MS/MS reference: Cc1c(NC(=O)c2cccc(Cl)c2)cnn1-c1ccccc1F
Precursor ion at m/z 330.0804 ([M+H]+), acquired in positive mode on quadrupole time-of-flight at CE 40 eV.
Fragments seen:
strong (>30%): 111.0001 [C6H4Cl+] 138.9951 [C7H4ClO+]
medium (5-30%): 136.0562
weak (<5%): 148.0561
CCS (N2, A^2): 181.2
